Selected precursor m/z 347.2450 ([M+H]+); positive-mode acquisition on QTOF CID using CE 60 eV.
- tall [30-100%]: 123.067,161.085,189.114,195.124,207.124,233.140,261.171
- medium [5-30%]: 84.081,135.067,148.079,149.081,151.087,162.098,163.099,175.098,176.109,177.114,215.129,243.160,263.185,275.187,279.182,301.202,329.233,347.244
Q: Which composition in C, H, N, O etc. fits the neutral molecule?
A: C19H30N4O2
Q: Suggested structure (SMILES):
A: OCC1CCCN1c1cc(N2CCC(OC3CCCC3)CC2)ncn1
